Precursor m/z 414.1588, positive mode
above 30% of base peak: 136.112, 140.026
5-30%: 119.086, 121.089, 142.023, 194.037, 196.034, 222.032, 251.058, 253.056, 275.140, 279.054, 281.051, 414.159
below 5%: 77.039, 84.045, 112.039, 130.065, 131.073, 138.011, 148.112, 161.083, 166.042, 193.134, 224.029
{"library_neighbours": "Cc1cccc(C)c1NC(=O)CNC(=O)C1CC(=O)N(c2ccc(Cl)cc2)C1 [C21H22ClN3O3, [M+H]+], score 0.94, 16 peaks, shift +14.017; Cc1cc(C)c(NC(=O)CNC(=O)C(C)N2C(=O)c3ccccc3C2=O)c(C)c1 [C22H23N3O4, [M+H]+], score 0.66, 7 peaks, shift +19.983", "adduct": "[M+H]+", "formula": "C22H24ClN3O3", "precursor_ion": "C22H25ClN3O3+", "name": "2-{[1-(2-chlorophenyl)-5-oxopyrrolidin-3-yl]formamido}-N-(2,4,6-trimethylphenyl)acetamide", "smiles": "N1(c2ccccc2Cl)CC(C(=O)NCC(=O)Nc2c(C)cc(C)cc2C)CC1=O", "instrument": "Bruker timsTOF Pro 2", "collision_energy": "stepped 20/40/60 eV", "ccs": "195.8"}
